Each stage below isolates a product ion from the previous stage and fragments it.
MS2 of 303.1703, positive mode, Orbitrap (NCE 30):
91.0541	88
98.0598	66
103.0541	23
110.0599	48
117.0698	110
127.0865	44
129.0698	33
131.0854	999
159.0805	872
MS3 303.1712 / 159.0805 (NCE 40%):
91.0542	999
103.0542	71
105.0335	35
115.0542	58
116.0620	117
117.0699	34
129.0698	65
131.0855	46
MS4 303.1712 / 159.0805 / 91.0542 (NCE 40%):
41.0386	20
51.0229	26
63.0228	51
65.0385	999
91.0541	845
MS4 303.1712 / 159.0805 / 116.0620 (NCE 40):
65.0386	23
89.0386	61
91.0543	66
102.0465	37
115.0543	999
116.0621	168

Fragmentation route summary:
C17H23N2O3+, minus C6H12N2O2 gives C11H11O+, minus C4H4O gives C7H7+
C17H23N2O3+, minus C6H12N2O2 gives C11H11O+, minus C2H3O gives C9H8+
adduct: [M+H]+
formula: C17H22N2O3
smiles: NC(=O)C1(O)CCN(C(=O)C2(Cc3ccccc3)CC2)CC1
